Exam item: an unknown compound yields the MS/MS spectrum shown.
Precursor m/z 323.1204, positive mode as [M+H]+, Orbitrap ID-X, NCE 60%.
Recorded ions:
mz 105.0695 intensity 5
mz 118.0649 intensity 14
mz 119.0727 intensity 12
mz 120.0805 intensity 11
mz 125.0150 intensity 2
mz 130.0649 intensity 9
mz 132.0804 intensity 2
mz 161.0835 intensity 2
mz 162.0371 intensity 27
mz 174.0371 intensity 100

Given [M+H]+, one obtains M = 323.1204 - 1.0073 = 322.1131 Da.
Neutral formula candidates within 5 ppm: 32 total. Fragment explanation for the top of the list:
C7H18F3N6O3P +0.4 ppm, 99%
C9H16F2N8OS -1.4 ppm, 99%
C11H14N8O4 -2.1 ppm, 99%
C12H15FN8S +2.1 ppm, 97%
C19H18N2OS -2.7 ppm, 99%
Product-ion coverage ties C19H18N2OS with C11H14N8O4; formula assigned as C19H18N2OS (-2.7 ppm, RDBE 12).
Top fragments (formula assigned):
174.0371 C10H8NS+, loss of C9H11NO
162.0371 C9H8NS+, loss of C10H11NO
120.0805 C8H10N+, loss of C11H9NOS
119.0727 C8H9N+, loss of C11H10NOS
118.0649 C8H8N+, loss of C11H11NOS
Bond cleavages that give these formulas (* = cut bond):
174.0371 *CSc1cn(C)c2ccccc12
162.0371 *Sc1cn(C)c2ccccc12
120.0805 *N1CCc2ccccc21
119.0727 *N1CCc2ccccc21
In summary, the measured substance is Cn1cc(SCC(=O)N2CCc3ccccc32)c2ccccc21, of composition C19H18N2OS.
